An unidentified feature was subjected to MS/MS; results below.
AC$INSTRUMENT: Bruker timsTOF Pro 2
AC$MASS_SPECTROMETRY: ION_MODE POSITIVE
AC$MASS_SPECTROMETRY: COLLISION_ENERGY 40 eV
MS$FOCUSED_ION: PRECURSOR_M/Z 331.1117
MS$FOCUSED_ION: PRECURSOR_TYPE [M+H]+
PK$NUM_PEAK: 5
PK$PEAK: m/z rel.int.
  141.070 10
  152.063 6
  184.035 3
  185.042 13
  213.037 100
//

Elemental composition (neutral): C17H18N2O3S. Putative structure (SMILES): CNC(=O)C(O)CNC(=O)c1cc2c(s1)-c1ccccc1CC2.
